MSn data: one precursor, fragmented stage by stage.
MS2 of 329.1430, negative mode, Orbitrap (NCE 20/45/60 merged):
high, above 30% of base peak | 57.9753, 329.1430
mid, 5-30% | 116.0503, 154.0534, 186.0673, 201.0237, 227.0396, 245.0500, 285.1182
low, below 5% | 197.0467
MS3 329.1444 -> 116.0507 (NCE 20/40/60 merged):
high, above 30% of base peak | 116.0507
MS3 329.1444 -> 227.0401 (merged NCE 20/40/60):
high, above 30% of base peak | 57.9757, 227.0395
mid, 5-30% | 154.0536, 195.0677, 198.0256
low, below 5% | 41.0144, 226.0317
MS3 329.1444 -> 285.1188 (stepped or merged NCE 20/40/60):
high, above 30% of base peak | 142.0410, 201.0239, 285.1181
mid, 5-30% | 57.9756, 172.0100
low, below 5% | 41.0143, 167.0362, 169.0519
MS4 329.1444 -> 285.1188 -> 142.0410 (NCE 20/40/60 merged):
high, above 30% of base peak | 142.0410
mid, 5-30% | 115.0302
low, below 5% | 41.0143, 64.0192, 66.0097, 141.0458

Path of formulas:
C17H21N4OS- -(C9H15N3OS)-> C8H6N-
C17H21N4OS- -(C6H14O)-> C11H7N4S-
C17H21N4OS- -(C2H4O)-> C15H17N4S- -(C7H13NS)-> C8H4N3-
Question: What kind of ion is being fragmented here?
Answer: [M-H]-
Question: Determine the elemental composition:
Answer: C17H22N4OS
Question: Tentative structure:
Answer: CCCCCCSc1nnc2c(n1)OC(C)Nc1ccccc1-2
